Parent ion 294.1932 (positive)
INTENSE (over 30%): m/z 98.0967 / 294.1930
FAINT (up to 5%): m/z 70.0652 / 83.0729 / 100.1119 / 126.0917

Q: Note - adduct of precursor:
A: [M+H]+
Q: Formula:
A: C14H23N5O2
Q: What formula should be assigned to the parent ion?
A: C14H24N5O2+
Q: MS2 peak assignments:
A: 98.0967 C6H12N+, 70.0652 C4H8N+
Q: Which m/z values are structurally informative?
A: 70.0652 = pyrrolinium (proline/pyrrolidine immonium)
Q: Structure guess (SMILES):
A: CCN(CC(=O)N1CC(OC)C(c2c[nH]nn2)C1)C1CC1
Q: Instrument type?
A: Bruker timsTOF Pro 2
Q: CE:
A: 20/40/60 eV combined
Q: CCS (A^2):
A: 171.8
